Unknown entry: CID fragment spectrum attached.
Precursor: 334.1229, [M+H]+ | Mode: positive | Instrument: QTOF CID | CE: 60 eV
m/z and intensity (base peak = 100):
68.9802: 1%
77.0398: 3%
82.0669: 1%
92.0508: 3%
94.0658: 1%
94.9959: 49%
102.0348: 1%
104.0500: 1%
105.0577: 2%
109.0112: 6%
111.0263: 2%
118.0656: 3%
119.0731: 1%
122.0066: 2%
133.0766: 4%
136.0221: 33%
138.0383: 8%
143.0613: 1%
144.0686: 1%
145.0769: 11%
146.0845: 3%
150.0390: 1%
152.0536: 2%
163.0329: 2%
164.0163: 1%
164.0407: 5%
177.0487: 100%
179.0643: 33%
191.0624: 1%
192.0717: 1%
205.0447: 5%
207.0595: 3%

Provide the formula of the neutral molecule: C16H19N3O3S
Proposed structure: Cc1nc(C)c2c(C)c(C(=O)N3CCC(C(=O)O)CC3)sc2n1
